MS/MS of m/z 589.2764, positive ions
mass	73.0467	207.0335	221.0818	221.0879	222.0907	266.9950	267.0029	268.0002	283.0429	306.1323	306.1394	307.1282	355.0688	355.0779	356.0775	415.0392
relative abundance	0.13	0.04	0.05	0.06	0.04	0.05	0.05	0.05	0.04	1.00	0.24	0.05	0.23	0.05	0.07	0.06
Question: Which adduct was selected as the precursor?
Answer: [2M+Na]+
Question: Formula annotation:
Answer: C15H17N5O
Question: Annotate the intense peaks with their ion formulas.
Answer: 306.1323 C15H17N5NaO+
Question: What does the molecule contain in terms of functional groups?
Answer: amide, pyridine
Question: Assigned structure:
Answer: O=C(NCc1cccnc1-n1cncn1)C1CC=CCC1
Question: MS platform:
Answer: Bruker timsTOF Pro 2
Question: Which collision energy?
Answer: 20/40/60 eV combined
